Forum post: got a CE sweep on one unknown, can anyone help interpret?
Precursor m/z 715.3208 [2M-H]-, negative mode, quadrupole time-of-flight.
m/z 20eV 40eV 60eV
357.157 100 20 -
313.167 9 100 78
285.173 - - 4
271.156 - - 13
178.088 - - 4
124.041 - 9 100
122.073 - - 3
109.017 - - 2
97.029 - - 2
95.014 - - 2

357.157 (C18H21N4O4-) dominates at low energy and 124.041 (C6H6NO2-) at high energy.
What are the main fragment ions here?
357.157 C18H21N4O4-, 313.167 C17H21N4O2-, 271.156 C15H19N4O-, 124.041 C6H6NO2-
Composition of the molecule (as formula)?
C18H22N4O4
Resolved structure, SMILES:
Cc1cc(N2CCC(N(C)C(=O)c3ccc(C(=O)O)o3)CC2)nc(C)n1
